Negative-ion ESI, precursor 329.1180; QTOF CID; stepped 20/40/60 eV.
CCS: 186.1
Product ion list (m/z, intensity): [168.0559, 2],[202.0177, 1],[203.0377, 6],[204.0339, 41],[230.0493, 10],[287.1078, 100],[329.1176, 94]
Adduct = [M-H]-
Formula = C17H19ClN4O
Smiles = CC(=O)N1CCC(Nc2cc(-c3cccc(Cl)c3)ncn2)CC1
